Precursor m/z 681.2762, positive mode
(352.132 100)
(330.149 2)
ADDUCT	[2M+Na]+
FORMULA	C19H20FNO3
FRAGMENTS	352.132 C19H20FNNaO3+
INSTRUMENT	Bruker timsTOF Pro 2
COLLISION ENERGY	stepped 20/40/60 eV
CCS	241.7
